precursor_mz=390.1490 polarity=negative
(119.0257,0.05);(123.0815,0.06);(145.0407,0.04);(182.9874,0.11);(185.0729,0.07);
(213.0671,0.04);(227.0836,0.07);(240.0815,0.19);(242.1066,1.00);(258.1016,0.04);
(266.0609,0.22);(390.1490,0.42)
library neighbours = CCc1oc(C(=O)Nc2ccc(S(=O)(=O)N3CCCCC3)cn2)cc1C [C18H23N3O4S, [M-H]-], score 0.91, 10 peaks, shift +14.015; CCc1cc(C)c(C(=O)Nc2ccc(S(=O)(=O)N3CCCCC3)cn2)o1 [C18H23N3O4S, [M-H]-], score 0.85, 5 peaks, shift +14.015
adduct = [M-H]-
neutral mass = 391.1566
formula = C19H25N3O4S
fragments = 242.1066 C14H14N2O2-; 240.0815 C10H14N3O2S-; 227.0836 C13H11N2O2-; 185.0729 C11H9N2O-; 182.9874 C6H3N2O3S-
groups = amide; sulfonamide; pyridine; piperidine; furan
smiles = CCc1cc(C(=O)Nc2ccc(S(=O)(=O)N3CCCCC3)cn2)oc1CC
name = 4,5-diethyl-N-[5-(piperidine-1-sulfonyl)pyridin-2-yl]furan-2-carboxamide
instrument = Bruker timsTOF Pro 2
collision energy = 40 eV
ccs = 207.7
